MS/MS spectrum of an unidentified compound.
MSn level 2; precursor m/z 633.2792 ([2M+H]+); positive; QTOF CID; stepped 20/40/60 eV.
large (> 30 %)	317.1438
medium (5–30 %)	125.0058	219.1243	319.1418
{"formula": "C16H20N4OS", "smiles": "c1csc(C(=O)N2CCC(c3nnc4n3CCC4)CC2)c1C", "name": "1-(3-methylthiophene-2-carbonyl)-4-{5H,6H,7H-pyrrolo[2,1-c][1,2,4]triazol-3-yl}piperidine"}
